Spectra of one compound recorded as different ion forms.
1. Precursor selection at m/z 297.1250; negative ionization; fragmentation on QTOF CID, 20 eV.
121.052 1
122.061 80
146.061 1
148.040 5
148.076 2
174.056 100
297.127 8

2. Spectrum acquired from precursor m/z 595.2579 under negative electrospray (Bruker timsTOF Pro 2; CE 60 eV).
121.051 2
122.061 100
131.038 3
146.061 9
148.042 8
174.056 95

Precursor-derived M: 298.1323 from 297.1250 as [M-H]-, 298.1326 from 595.2579 as [2M-H]-.
{"formula": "C17H18N2O3", "fragments": "from the [2M-H]- precursor, 174.056 C10H8NO2-, 148.042 C8H6NO2-, 146.061 C9H8NO-, 122.061 C7H8NO-", "smiles": "CC(=O)Nc1ccc(CC(=O)Nc2ccc(C)cc2O)cc1", "name": "2-(4-acetamidophenyl)-N-(2-hydroxy-4-methylphenyl)acetamide"}
